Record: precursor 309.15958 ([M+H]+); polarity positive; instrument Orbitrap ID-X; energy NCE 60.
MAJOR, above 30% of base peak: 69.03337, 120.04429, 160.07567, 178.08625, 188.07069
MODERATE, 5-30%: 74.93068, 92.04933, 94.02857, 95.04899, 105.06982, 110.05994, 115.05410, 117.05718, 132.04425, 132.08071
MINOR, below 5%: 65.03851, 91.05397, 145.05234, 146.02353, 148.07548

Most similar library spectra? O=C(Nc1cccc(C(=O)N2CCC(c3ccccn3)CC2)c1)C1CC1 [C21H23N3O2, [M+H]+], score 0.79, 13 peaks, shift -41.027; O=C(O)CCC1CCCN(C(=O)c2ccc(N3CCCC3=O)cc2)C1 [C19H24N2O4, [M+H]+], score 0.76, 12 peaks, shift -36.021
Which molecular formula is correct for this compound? C19H20N2O2
Assign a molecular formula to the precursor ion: C19H21N2O2+
Fragment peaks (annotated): 188.07069 C11H10NO2+, 160.07567 C10H10NO+, 132.08071 C9H10N+, 132.04425 C8H6NO+, 120.04429 C7H6NO+, 117.05718 C8H7N+, 92.04933 C6H6N+, 69.03337 C4H5O+
Please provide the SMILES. CCN(C(=O)c1cccc(NC(=O)C2CC2)c1)c1ccccc1
